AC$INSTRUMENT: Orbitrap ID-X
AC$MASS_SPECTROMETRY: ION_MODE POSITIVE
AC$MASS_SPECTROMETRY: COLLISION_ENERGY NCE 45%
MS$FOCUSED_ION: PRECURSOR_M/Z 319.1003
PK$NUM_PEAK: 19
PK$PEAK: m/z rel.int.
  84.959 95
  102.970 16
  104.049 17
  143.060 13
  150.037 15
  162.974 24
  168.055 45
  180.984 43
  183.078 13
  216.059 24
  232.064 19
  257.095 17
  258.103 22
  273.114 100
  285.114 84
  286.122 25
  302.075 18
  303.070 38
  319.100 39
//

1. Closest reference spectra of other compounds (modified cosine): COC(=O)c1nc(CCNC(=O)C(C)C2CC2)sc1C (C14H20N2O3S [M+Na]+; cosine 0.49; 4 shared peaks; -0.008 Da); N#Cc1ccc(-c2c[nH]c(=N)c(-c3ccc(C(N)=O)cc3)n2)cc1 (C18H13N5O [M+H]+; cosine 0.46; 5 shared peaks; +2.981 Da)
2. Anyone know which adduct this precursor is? [M+H]+
3. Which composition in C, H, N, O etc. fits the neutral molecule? C18H14N4S
4. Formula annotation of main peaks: 303.070 C17H11N4S+; 302.075 C18H12N3S+; 273.114 C17H13N4+; 216.059 C11H10N3S+
5. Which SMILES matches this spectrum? CSc1nc(-c2ccccc2)nc(Nc2ccccc2)c1C#N
